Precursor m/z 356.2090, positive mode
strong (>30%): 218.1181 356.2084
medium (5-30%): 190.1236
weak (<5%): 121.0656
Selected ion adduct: [M+H]+
Possible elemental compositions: C19H25N5O2 (+2.5 ppm), C19H33NOS2 (+3.8 ppm), C13H27F2N5O4 (-3.9 ppm), C15H31ClFN3O3 (-5.8 ppm), C13H30ClN5O4 (+8.7 ppm); 32 CHNOPSFCl formulas within 10 ppm
Predicted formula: C19H25N5O2
Report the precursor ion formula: C19H26N5O2+
Which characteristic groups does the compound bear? amide, secondary amine, benzene ring, pyrrolidine
Predicted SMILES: O=C(COc1ccccc1CNC1CCc2ncnn2C1)N1CCCC1
Name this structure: 1-(pyrrolidin-1-yl)-2-{2-[({5H,6H,7H,8H-[1,2,4]triazolo[1,5-a]pyridin-6-yl}amino)methyl]phenoxy}ethan-1-one
Which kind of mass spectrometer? Bruker timsTOF Pro 2
CE: 20 eV
Collision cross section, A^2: 179.8
